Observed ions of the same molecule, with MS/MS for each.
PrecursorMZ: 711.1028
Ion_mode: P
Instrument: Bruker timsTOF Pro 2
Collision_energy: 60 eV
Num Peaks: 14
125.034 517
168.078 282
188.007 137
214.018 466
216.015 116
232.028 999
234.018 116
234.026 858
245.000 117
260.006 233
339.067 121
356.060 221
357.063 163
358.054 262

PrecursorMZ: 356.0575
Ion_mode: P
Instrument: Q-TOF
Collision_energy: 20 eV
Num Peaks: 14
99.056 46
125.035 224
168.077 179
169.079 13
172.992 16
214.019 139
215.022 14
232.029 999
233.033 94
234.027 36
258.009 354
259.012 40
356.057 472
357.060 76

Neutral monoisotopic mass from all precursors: 355.0478 from 711.1028 as [2M+H]+, 355.0502 from 356.0575 as [M+H]+.
formula	C15H15Cl2N3O3
fragments	from the [2M+H]+ precursor, 214.018 C10H10Cl2N+, 168.078 C7H10N3O2+
smiles	Cc1cc(NC(=O)N2CCOC(c3ccc(Cl)c(Cl)c3)C2)no1
